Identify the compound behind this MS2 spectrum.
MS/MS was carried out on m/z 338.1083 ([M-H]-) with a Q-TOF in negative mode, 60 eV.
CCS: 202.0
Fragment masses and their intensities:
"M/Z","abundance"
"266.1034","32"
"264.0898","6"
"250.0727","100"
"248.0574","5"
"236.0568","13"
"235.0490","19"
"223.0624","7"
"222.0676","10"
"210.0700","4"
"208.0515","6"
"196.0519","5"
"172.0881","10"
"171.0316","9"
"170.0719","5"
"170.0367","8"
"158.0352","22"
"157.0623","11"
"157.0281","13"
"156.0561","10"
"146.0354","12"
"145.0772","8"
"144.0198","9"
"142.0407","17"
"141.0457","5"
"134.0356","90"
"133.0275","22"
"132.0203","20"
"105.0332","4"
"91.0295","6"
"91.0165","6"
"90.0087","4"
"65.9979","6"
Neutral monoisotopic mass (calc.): 339.1154
Calculated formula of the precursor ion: C17H16N5OS-
Main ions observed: 223.0624 C12H7N4O-, 222.0676 C13H8N3O-, 208.0515 C12H6N3O-, 145.0772 C9H9N2-, 91.0295 C5H3N2-
Anyone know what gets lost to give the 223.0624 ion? C5H9NS
Elemental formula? C17H17N5OS
DBE: 12
What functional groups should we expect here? pyrazole; thiazole; pyrimidine
2D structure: Cc1csc(-c2cnc(C=Cc3c(C4CC4)cnn3C)[nH]c2=O)n1
